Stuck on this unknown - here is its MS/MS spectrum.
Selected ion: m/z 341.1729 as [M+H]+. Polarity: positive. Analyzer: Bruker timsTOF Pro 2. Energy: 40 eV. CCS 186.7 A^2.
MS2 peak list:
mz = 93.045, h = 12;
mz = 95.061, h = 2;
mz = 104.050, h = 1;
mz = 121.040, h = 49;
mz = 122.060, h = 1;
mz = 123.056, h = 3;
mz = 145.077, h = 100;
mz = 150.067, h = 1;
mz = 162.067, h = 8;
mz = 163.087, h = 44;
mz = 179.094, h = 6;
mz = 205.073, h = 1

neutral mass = 340.1648
precursor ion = C17H21N6O2+
fragments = 179.094 C8H11N4O+, 163.087 C9H11N2O+, 162.067 C8H8N3O+, 145.077 C9H9N2+, 123.056 C6H7N2O+, 121.040 C6H5N2O+, 93.045 C5H5N2+
formula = C17H20N6O2
rdbe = 11
groups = amide, aniline nitrogen, pyridine, furan
smiles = c1ccnc(NC(C)C)c1C(=O)NCCc1nnc(-c2ccco2)[nH]1
